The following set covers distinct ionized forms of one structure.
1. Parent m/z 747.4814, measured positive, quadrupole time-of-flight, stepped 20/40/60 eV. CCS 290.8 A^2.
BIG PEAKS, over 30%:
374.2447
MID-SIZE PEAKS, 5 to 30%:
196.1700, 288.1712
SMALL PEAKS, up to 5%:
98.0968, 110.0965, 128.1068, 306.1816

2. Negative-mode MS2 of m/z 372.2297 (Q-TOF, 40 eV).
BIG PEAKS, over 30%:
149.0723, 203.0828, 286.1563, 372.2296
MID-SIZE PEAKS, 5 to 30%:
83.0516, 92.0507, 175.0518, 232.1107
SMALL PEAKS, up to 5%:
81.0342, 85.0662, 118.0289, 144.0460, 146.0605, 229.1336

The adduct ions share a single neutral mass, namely 373.2371 from 747.4814 as [2M+H]+; 373.2370 from 372.2297 as [M-H]-.
MolecularFormula:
C21H31N3O3
Fragment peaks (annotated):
from the [2M+H]+ precursor, 374.2447 C21H32N3O3+; 288.1712 C16H22N3O2+; 196.1700 C12H22NO+
Translate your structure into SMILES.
CNC(=O)c1cccc(NC(=O)C(C)N2CCC(OC3CCCC3)CC2)c1
